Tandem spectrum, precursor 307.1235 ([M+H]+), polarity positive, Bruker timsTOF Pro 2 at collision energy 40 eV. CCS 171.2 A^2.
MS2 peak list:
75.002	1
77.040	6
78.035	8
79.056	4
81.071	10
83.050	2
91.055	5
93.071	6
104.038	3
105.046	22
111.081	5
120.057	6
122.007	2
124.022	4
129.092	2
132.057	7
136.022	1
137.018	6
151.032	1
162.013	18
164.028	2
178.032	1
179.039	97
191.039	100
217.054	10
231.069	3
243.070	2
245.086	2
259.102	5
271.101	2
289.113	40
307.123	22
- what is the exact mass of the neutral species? 306.1150
- Formula, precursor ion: C14H19N4O2S+
- Key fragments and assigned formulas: 289.113 C14H17N4OS+, 217.054 C10H9N4S+, 191.039 C8H7N4S+, 179.039 C7H7N4S+, 162.013 C7H4N3S+, 93.071 C7H9+, 81.071 C6H9+, 78.035 C5H4N+
- Which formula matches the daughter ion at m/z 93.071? C7H9+
- What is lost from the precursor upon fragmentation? H2O (water) to 289.113
- Give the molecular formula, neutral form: C14H18N4O2S
- Compute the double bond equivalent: 8
- Which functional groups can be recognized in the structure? alcohol, aniline nitrogen, pyridine
- Enter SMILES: OCC1(CNc2nnc(-c3ccccn3)s2)CCOCC1
